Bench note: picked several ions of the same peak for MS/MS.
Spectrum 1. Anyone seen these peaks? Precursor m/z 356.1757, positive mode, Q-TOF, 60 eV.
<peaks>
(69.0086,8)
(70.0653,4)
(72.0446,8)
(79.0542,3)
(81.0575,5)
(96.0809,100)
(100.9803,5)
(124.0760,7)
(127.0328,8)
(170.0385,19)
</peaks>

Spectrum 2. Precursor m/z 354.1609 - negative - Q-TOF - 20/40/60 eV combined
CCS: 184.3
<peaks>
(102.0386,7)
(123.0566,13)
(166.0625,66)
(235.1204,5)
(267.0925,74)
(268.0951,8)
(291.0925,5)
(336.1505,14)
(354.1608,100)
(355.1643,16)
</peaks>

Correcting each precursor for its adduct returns 355.1684 from 356.1757 as [M+H]+, 355.1682 from 354.1609 as [M-H]-.
What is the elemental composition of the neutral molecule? C15H25N5O3S
Fragment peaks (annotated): from the [M+H]+ precursor, 170.0385 C6H8N3OS+; 127.0328 C5H7N2S+; 96.0809 C6H10N+; 72.0446 C3H6NO+; 69.0086 C2HN2O+
Tentative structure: CCCc1nnc(NC(=O)N2CCCC(O)(CC(=O)N(C)C)C2)s1
